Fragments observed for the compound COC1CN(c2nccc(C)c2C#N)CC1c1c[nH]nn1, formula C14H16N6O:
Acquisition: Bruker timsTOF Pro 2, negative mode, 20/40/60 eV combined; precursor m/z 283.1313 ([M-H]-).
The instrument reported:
strong (>30%): 196.088 [C12H10N3-] 251.105 [C13H11N6-] 283.131 [C14H15N6O-]
medium (5-30%): 94.041 [C4H4N3-] 106.042 [C5H4N3-] 131.062 [C8H7N2-] 132.057 [C7H6N3-] 223.098
weak (<5%): 105.045 [C6H5N2-] 118.041 [C6H4N3-] 156.057 [C9H6N3-] 182.071 [C11H8N3-]
CCS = 174.3
